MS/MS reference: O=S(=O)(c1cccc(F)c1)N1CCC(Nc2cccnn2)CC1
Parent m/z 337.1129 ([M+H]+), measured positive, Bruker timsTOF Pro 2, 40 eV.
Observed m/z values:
# High
95.0296 [C6H4F+] 158.9917 [C6H4FO2S+] 188.0183 [C7H7FNO2S+]
# Mid
82.0657 [C5H8N+] 96.0560 [C4H6N3+] 242.0650 [C11H13FNO2S+]
# Low
75.0233 [C6H3+] 83.0732 [C5H9N+] 113.0401 123.0359 337.1142 [C15H18FN4O2S+]
